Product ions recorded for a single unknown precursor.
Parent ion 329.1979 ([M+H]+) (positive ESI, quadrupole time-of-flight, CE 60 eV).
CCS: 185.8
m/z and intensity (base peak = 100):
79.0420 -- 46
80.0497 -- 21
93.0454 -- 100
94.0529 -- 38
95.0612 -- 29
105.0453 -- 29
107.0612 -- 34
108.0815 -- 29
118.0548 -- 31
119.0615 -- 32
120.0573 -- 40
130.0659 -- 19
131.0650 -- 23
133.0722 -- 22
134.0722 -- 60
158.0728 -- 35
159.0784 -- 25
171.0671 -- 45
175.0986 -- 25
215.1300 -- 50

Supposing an [M+H]+ ion, M works out to 329.1979 - 1.0073 = 328.1906 Da.
With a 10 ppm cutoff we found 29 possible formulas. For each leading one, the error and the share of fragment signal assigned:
C15H25FN4O3 -1.4 ppm, 78%
C18H24N4O2 +2.1 ppm, 93%
C16H29N2O3P -2.9 ppm, 91%
C11H21FN10O +6.8 ppm, 91%
Tied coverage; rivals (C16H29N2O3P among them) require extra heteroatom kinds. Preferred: C18H24N4O2, +2.1 ppm, RDBE 9.
Breaking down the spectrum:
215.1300 C12H15N4+, loss of C6H10O2
175.0986 C9H11N4+, loss of C9H14O2
171.0671 C9H7N4+, loss of C9H18O2
158.0728 C9H8N3+, loss of C9H17NO2
134.0722 C7H8N3+, loss of C11H17NO2
108.0815 C7H10N+, loss of C11H15N3O2
79.0420 C5H5N+, loss of C13H20N3O2
Proposed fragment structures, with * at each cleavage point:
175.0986 *Nc1cc(C)nn1-c1ccncc1
171.0671 *Nc1cc(C)nn1-c1ccncc1
158.0728 *c1cc(C)nn1-c1ccncc1
79.0420 *c1ccncc1
Result: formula C18H24N4O2, SMILES CCC(OC1CCCC1)C(=O)Nc1cc(C)nn1-c1ccncc1
